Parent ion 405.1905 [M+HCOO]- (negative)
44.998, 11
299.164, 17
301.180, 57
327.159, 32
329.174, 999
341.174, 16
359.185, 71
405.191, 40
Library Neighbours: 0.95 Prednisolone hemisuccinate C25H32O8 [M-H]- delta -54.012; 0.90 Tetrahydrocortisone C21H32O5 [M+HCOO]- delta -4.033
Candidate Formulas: C16H29ClN4O3 (-1.4 ppm), C15H21FN10 (-3.3 ppm), C21H28O5 (-3.8 ppm); 26 CHNOPSFCl formulas within 5 ppm
Formula: C21H28O5
Fragments: 359.185 C21H27O5-; 329.174 C20H25O4-; 327.159 C20H23O4-; 301.180 C19H25O3-
Neutral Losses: CH2O2 (formic acid from the adduct) to 359.185
Rdbe: 8
Class: Steroids and steroid derivatives / Hydroxysteroids
Groups: ketone, alcohol, steroid-type tetracycle
Name: cortisone
Smiles: CC12CCC(=O)C=C1CCC1C2C(=O)CC2(C)C1CCC2(O)C(=O)CO
Instrument: Orbitrap ID-X
Collision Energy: NCE 15
